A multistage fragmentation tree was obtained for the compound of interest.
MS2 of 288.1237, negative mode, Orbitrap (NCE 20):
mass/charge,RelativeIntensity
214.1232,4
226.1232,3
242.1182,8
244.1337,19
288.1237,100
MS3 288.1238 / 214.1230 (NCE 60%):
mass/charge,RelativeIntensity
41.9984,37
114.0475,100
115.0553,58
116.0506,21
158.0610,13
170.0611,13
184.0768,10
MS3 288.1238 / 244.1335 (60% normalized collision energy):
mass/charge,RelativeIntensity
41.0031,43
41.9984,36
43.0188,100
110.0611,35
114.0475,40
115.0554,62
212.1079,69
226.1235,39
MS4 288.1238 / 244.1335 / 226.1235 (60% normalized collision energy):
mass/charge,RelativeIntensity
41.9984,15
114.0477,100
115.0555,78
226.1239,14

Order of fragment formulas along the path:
C16H18NO4-, minus C2H2O3 gives C14H16NO-
C16H18NO4-, minus CO2 gives C15H18NO2-, minus H2O gives C15H16NO-
Question: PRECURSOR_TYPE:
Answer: [M-H]-
Question: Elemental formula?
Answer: C16H19NO4
Question: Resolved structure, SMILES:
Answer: O=C(O)C1CCCCN1C(=O)c1cccc2c1COCC2
